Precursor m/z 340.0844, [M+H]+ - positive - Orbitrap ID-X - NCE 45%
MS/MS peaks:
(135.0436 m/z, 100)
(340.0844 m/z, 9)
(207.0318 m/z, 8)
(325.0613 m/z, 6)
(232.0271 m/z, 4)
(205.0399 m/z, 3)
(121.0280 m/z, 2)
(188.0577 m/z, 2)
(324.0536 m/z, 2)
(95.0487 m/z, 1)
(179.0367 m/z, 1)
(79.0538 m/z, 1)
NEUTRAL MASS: 339.0775
PRECURSOR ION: C18H15ClN3O2+
FRAGMENTS: 325.0613 C17H12ClN3O2+; 232.0271 C11H7ClN3O+; 135.0436 C8H7O2+
NEUTRAL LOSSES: CH3 (a methyl radical) to 325.0613
FORMULA: C18H14ClN3O2
SMILES: COc1ccccc1C(=O)Nc1cnc(-c2ccc(Cl)cc2)nc1
